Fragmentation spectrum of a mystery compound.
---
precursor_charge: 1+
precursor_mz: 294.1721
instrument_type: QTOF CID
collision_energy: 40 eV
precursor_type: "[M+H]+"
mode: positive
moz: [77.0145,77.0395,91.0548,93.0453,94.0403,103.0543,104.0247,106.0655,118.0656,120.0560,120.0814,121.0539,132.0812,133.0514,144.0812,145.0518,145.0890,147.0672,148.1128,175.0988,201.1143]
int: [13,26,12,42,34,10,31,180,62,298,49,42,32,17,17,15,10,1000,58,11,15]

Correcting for [M+H]+, the parent compound comes out at 294.1721 - 1.0073 = 293.1648 Da.
Candidates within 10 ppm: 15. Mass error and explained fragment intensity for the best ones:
C14H20FN5O -1.2 ppm, 98%
C17H19N5 +2.7 ppm, 96%
C14H23N5S -8.8 ppm, 96%
Tie-break: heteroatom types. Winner C17H19N5 (+2.7 ppm, RDBE 11); runner-up C14H20FN5O needs more element kinds.
Diagnostic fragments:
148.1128 C10H14N+, loss of C7H6N4
147.0672 C7H7N4+, loss of C10H13N
120.0560 C6H6N3+, loss of C11H14N2
118.0656 C8H8N+, loss of C9H12N4
106.0655 C7H8N+, loss of C10H12N4
Suggested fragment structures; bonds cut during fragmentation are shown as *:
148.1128 *C(CC)CN(*)c1ccccc1
147.0672 *CCN(*)c1cnc(C#N)cn1
The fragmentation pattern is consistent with CCC1CN(c2ccccc2)CCN1c1cnc(C#N)cn1, formula C17H19N5.
